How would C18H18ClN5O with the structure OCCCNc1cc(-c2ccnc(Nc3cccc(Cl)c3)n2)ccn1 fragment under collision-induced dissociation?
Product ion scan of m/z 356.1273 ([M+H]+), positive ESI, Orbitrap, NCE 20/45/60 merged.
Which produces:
	130.052 | 39
	220.087 | 21
	245.082 | 58 (C15H9N4+)
	246.090 | 134
	281.059 | 124 (C15H10ClN4+)
	283.075 | 34 (C15H12ClN4+)
	296.070 | 119 (C15H11ClN5+)
	298.086 | 170 (C15H13ClN5+)
	309.078 | 31
	310.086 | 550 (C16H13ClN5+)
	338.117 | 251 (C18H17ClN5+)
	356.127 | 999 (C18H19ClN5O+)
